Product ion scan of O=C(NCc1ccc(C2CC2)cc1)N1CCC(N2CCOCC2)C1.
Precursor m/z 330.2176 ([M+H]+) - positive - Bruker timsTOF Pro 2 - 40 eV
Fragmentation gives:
#M/Z,Intensity,Ion
91.0550,17,C7H7+
115.0548,4,C9H7+
116.0625,11,C9H8+
129.0705,5,C10H9+
129.1031,9,C6H13N2O+
131.0864,100,C10H11+
155.0825,8,C7H11N2O2+
157.1345,3,C8H17N2O+
183.1138,5,C9H15N2O2+
CCS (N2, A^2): 176.8
